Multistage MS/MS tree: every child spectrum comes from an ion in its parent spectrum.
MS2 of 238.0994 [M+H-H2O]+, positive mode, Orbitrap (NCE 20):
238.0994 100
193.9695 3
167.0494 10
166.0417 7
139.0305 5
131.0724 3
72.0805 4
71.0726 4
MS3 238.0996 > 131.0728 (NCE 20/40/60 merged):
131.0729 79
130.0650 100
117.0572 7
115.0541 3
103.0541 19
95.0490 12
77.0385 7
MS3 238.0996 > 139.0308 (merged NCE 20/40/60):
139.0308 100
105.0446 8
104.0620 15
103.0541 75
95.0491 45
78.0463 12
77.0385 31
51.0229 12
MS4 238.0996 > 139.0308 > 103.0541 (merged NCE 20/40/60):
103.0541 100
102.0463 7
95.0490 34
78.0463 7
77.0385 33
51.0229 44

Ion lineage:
C13H17ClNO+ -(C4H8ClO)-> C9H9N+
C13H17ClNO+ -(C5H9NO)-> C8H8Cl+ -(ClH)-> C8H7+
formula: C13H18ClNO2
smiles: CC(NC(C)(C)CO)C(=O)c1cccc(Cl)c1
name: hydroxybupropion
